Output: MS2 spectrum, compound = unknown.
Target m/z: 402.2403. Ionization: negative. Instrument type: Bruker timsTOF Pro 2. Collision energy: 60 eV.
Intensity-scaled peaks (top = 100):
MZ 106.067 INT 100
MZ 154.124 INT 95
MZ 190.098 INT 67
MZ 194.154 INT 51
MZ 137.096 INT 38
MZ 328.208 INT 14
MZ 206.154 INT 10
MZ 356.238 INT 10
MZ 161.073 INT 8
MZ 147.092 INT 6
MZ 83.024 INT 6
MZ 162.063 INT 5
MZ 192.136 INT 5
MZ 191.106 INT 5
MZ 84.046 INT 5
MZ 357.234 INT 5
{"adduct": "[M+HCOO]-", "formula": "C21H31N3O2", "groups": "amide, pyridine, pyrrolidine", "smiles": "CCc1cncc(C(=O)N2CCC(NC(=O)CC3CCCC(C)C3)C2)c1"}
